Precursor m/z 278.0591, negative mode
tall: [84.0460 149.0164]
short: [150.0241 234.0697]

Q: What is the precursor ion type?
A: [M-H]-
Q: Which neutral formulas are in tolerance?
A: C7H13F4N3O2S (-0.3 ppm), C6H16Cl2FN5O2 (-0.5 ppm), C14H14ClNO3 (+0.6 ppm); 38 CHNOPSFCl formulas within 10 ppm
Q: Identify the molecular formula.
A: C14H14ClNO3
Q: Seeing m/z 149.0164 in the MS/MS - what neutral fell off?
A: C5H7NO3
Q: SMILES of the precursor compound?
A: O=C(O)C1CC1C(=O)NC1CCc2c(Cl)cccc21
Q: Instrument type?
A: Bruker timsTOF Pro 2
Q: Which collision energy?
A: 40 eV
Q: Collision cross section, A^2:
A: 166.5
